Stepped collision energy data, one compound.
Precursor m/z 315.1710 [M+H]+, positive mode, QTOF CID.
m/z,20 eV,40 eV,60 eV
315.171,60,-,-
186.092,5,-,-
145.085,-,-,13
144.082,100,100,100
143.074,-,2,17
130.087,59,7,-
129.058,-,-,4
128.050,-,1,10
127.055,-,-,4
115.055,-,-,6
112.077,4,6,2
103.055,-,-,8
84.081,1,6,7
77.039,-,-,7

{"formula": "C18H22N2O3", "smiles": "C(CC(=O)N1CCCC(C(=O)O)C1)c1cn(C)c2ccccc12"}
